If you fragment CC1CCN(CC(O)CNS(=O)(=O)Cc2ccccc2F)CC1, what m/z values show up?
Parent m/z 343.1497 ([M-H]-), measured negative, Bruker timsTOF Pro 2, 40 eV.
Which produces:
63.9634[100] = O2S-,
64.9711[13] = HO2S-,
106.0674[24],
116.0491[21],
120.0447[71],
134.0607[24],
168.0087[16],
168.0147[20]
